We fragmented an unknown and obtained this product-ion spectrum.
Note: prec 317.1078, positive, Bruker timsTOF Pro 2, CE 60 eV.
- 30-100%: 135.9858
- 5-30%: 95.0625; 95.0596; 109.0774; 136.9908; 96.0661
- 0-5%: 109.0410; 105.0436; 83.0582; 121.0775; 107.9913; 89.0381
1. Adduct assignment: [M+H]+
2. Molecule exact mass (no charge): 316.0994
3. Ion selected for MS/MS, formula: C15H17N4O2S+
4. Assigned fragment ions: 135.9858 C6H2NOS+; 109.0774 C6H9N2+; 95.0596 C5H7N2+
5. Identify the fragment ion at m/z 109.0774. C6H9N2+
6. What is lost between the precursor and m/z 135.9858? C9H15N3O
7. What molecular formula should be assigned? C15H16N4O2S
8. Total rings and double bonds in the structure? 10
9. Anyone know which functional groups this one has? amide; nitrile; thiophene; pyrazole
10. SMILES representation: C1(c2cnn(C)c2)OCCCC1NC(=O)c1sccc1C#N
